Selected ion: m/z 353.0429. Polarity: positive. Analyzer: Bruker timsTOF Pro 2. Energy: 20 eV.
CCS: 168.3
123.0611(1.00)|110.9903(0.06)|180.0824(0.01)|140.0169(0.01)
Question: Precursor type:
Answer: [M+H]+
Question: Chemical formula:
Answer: C15H13FN2O3S2
Question: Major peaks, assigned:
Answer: 123.0611 C8H8F+
Question: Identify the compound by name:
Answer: 3-{[(4-fluoro-2-methylphenyl)methanesulfonyl]methyl}-5-(thiophen-3-yl)-1,2,4-oxadiazole
Question: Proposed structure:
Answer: Cc1cc(F)ccc1CS(=O)(=O)Cc1noc(-c2ccsc2)n1
